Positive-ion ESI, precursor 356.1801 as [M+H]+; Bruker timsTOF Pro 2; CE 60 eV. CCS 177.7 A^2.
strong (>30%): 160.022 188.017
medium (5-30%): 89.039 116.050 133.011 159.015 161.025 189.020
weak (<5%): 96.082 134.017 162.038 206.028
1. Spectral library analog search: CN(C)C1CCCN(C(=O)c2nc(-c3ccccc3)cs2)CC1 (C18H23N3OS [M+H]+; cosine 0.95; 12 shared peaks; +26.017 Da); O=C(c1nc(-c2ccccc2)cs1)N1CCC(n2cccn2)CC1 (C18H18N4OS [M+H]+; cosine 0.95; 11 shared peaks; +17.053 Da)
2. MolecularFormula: C20H25N3OS
3. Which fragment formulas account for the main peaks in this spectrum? 188.017 C10H6NOS+; 162.038 C9H8NS+; 160.022 C9H6NS+; 159.015 C9H5NS+
4. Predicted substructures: amide, tertiary amine, benzene ring, pyrrolidine, thiazole
5. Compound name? 1-(4-phenyl-1,3-thiazole-2-carbonyl)-4-(pyrrolidin-1-yl)azepane
6. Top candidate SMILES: O=C(c1nc(-c2ccccc2)cs1)N1CCCC(N2CCCC2)CC1
